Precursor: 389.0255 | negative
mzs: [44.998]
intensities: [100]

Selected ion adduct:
[M+HCOO]-
Provide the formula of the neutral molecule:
C13H14Cl2N4OS
SMILES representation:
CCn1c(SCC(=O)NC)nnc1-c1ccc(Cl)cc1Cl
Compound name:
2-{[5-(2,4-dichlorophenyl)-4-ethyl-4H-1,2,4-triazol-3-yl]sulfanyl}-N-methylacetamide
Instrument:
Orbitrap ID-X
Collision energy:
NCE 15
